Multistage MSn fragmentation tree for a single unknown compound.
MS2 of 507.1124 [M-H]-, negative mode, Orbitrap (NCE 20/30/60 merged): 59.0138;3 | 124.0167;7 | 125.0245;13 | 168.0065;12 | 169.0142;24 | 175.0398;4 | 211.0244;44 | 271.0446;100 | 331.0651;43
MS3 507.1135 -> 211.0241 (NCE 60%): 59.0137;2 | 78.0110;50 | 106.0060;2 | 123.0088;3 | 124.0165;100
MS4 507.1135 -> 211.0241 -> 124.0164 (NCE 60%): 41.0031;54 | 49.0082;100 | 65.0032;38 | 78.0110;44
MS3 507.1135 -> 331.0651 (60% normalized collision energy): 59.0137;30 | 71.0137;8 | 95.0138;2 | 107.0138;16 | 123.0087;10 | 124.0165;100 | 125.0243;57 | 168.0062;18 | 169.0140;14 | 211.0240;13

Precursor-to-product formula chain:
C23H23O13- -(C14H16O7)-> C9H7O6- -(C3H3O3)-> C6H4O3-
C23H23O13- -(C10H8O3)-> C13H15O10-
Q: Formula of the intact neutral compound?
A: C23H24O13
Q: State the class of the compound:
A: Benzene and substituted derivatives / Benzoic acids and derivatives
Q: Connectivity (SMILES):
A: O=C(OCC1OC(OC2CCC(=O)c3c(O)ccc(O)c32)C(O)C(O)C1O)c1cc(O)c(O)c(O)c1
